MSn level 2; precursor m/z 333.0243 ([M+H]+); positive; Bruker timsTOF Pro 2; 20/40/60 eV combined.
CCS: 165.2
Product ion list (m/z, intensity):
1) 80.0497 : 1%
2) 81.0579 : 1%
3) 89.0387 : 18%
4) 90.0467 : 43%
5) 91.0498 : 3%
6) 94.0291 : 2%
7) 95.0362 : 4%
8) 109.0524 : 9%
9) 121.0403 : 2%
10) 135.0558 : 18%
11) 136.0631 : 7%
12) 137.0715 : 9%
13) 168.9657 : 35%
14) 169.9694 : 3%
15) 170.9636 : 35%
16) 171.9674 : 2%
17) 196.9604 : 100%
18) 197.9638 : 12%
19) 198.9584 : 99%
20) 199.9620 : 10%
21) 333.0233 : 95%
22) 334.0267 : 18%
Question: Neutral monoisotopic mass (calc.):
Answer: 332.0160
Question: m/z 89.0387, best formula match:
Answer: C7H5+
Question: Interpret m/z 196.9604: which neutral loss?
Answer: C7H8N2O
Question: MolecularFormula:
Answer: C15H13BrN2O2
Question: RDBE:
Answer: 10
Question: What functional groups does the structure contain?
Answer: amide, benzene ring, pyridine, aryl bromide
Question: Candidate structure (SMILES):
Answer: Cc1ccc(C(=O)N2CCOc3ccncc32)c(Br)c1
